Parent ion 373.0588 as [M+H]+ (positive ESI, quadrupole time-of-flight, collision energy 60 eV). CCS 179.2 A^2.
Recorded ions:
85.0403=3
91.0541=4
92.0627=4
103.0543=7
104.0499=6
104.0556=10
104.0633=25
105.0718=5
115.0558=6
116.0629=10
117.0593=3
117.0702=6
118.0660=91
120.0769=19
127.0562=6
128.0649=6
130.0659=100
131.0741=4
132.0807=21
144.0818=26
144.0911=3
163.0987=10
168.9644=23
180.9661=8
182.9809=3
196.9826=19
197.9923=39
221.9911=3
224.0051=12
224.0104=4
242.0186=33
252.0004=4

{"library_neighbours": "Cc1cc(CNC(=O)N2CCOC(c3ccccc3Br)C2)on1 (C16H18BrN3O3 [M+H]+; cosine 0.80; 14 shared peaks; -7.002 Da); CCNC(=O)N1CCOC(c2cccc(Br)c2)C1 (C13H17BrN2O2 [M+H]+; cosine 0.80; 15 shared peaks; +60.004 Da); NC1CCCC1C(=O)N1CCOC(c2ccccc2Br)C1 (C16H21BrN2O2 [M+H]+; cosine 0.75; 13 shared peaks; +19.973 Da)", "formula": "C15H21BrN2O2S", "fragments": "242.0186 C10H13BrNO+; 197.9923 C8H9BrN+; 130.0659 C9H8N+", "smiles": "CSCCC(N)C(=O)N1CCOC(c2ccccc2Br)C1"}
